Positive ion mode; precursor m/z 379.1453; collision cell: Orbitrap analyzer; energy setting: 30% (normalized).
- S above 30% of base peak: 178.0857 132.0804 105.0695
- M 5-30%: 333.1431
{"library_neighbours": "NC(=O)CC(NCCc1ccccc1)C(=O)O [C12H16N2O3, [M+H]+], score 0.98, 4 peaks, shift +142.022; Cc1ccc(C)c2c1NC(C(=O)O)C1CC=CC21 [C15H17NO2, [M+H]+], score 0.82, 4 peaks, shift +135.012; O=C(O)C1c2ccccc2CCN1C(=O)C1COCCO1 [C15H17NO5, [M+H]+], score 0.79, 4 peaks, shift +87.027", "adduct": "[M+H]+", "candidate_formulas": "C9H18F4N8O4 (-1.8 ppm), C19H20F2N2O4 (-2.9 ppm), C11H22ClF3N6O3 (-3.6 ppm); 64 CHNOPSFCl formulas within 5 ppm", "formula": "C19H20F2N2O4", "precursor_ion": "C19H21F2N2O4+", "rdbe": "10", "smiles": "O=C(CC(NCCc1ccccc1)C(=O)O)Nc1ccc(OC(F)F)cc1"}
